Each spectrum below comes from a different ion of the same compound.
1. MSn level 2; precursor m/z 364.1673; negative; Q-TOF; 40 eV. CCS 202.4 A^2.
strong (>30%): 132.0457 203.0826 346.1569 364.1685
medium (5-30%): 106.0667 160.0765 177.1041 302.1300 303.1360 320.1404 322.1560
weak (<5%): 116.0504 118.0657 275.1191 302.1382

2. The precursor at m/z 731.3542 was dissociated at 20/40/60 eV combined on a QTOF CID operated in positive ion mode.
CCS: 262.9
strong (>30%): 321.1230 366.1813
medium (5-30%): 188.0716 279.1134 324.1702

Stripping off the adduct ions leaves 365.1746 from 364.1673 as [M-H]-; 365.1735 from 731.3542 as [2M+H]+.
Molecular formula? C21H23N3O3
What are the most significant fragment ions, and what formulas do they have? from the [M-H]- precursor, 346.1569 C21H20N3O2-, 322.1560 C19H20N3O2-, 203.0826 C11H11N2O2-, 160.0765 C10H10NO-, 132.0457 C8H6NO-
Deduced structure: CCNC(=O)c1ccc(C)c(NC(=O)c2ccc3c(c2)CCN3C(C)=O)c1
